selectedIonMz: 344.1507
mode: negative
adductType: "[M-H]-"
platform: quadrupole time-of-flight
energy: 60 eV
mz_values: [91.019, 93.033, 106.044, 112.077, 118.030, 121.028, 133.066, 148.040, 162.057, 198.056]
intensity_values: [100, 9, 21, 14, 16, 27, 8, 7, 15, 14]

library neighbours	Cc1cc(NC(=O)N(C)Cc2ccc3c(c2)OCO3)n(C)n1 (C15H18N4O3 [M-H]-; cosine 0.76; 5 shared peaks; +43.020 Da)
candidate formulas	C19H23NO5 (+1.0 ppm), C18H24N3O2P (-7.6 ppm), C14H27Cl2F2N3 (+8.6 ppm), C16H27NO5S (-8.7 ppm), C11H26Cl2FN7 (-9.0 ppm); 50 CHNOPSFCl formulas within 10 ppm
formula	C19H23NO5
precursor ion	C19H22NO5-
fragments	121.028 C7H5O2-, 106.044 C7H6O-, 91.019 C6H3O-
groups	carboxylic acid, amide, benzene ring
smiles	O=C(O)C1CCC(C(=O)N(Cc2ccc3c(c2)OCO3)CC2CC2)C1
